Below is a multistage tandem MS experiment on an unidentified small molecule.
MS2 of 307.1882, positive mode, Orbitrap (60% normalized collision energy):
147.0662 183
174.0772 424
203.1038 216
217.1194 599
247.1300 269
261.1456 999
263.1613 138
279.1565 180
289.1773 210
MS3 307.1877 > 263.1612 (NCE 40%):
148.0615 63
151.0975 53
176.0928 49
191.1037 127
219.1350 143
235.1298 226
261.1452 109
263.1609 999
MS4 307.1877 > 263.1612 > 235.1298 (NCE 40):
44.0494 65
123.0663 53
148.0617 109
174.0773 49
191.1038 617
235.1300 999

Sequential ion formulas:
C14H23N6O2+ -(C2H4O)-> C12H19N6O+ -(C2H4)-> C10H15N6O+
Q: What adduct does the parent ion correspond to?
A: [M+H]+
Q: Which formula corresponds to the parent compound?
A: C14H22N6O2
Q: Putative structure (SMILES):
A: CCN(CCO)c1nc(N2CCOCC2)c2cnn(C)c2n1
